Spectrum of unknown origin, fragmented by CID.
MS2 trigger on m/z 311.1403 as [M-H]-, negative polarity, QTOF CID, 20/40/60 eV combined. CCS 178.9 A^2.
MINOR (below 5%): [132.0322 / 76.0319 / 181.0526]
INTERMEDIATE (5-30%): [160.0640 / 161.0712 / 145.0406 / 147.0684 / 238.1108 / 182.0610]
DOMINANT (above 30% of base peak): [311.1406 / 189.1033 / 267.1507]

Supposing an [M-H]- ion, M works out to 311.1403 + 1.0073 = 312.1476 Da.
With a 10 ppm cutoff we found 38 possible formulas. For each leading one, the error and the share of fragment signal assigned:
C18H20N2O3 +0.6 ppm, 100%
C12H21N6O2P +3.9 ppm, 97%
C11H17FN8O2 +5.5 ppm, 100%
Equal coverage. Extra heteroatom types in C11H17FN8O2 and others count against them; C18H20N2O3 stands (+0.6 ppm, RDBE 10).
The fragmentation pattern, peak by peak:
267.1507 C17H19N2O-, loss of carbon dioxide (CO2)
238.1108 C15H14N2O-, loss of C3H5O2
189.1033 C11H13N2O-, loss of C7H6O2
182.0610 C12H8NO-, loss of C6H11NO2
181.0526 C12H7NO-, loss of C6H12NO2
161.0712 C9H9N2O-, loss of C9H10O2
160.0640 C9H8N2O-, loss of C9H11O2
147.0684 C9H9NO-, loss of C9H10NO2
76.0319 C6H4-, loss of C12H15N2O3
Final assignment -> 3-{ethyl[1-(pyridin-4-yl)propyl]carbamoyl}benzoic acid, C18H20N2O3, c1cnccc1C(CC)N(CC)C(=O)c1cccc(C(=O)O)c1
